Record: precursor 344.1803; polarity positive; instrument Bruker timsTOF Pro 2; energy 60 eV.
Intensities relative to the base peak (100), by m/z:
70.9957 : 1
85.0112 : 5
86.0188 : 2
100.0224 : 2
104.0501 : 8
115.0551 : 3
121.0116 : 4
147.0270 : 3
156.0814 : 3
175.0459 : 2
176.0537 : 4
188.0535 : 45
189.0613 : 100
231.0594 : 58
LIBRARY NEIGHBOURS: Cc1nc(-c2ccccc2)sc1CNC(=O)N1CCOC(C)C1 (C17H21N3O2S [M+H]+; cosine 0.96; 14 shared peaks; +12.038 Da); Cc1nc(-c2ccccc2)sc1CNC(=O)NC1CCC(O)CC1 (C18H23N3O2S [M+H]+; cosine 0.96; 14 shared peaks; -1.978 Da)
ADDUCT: [M+H]+
FORMULA: C19H25N3OS
PRECURSOR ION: C19H26N3OS+
RDBE: 9
SMILES: Cc1nc(-c2ccccc2)sc1CNC(=O)N(C)C1CCCCC1
